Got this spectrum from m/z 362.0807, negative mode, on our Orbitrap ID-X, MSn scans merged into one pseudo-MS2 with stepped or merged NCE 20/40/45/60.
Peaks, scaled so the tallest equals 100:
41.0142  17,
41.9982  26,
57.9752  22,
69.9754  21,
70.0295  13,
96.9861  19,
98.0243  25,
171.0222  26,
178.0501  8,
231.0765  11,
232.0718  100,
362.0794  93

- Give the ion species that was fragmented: [M-H]-
- Monoisotopic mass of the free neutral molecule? 363.0889
- Candidate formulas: C11H18ClN7O3S (-0.2 ppm), C15H19ClFNO6 (-1.4 ppm), C16H17N3O5S (-2.5 ppm), C22H15F2NS (-3.7 ppm), C20H17N3S2 (+4.4 ppm); 54 CHNOPSFCl formulas within 5 ppm
- MolecularFormula: C16H17N3O5S
- Exercise: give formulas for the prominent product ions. 171.0222 C6H7N2O2S-; 98.0243 C4H4NO2-; 96.9861 C3HN2S-; 70.0295 C3H4NO-; 41.9982 CNO-
- SMILES: O(CC)C(=O)c1csc(NC(=O)C2CC(=O)N(Cc3ccco3)C2)n1
